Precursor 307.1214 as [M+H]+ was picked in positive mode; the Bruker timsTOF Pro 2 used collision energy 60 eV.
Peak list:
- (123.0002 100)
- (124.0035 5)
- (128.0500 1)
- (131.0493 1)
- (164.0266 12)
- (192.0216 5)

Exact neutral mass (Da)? 306.1135
Can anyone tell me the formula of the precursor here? C16H20ClN2O2+
Which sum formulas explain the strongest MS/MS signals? 192.0216 C10H7ClNO+; 164.0266 C9H7ClN+
Composition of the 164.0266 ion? C9H7ClN+
Precursor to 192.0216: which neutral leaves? C6H13NO
Chemical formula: C16H19ClN2O2
Ring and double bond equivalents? 8
Functional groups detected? amide, alcohol, benzene ring, indole, aryl chloride
Report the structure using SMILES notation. Cn1c(C(=O)NCC2CCCC2O)c(Cl)c2ccccc21
